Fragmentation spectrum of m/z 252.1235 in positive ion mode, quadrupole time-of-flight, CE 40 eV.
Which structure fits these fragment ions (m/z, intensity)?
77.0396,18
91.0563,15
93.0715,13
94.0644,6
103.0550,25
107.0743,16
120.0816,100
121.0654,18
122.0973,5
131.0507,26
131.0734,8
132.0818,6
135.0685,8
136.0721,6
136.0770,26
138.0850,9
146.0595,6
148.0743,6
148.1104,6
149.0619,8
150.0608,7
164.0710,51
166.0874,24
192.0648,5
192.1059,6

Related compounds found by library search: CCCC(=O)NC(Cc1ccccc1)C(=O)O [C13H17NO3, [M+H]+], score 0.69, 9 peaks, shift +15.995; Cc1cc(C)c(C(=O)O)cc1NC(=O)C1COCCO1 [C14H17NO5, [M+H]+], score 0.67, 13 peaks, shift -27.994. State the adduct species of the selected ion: [M+H]+. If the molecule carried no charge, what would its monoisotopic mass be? 251.1158. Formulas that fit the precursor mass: C13H17NO4 (+1.9 ppm), C11H19F2NOS (+2.7 ppm), C14H13N5 (-3.5 ppm), C14H18FNS (+7.3 ppm), C11H14FN5O (-8.0 ppm); 9 CHNOPSFCl formulas within 10 ppm. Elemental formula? C13H17NO4. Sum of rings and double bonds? 6. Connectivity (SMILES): C(COC)C(=O)Nc1cc(C(=O)O)c(C)cc1C.
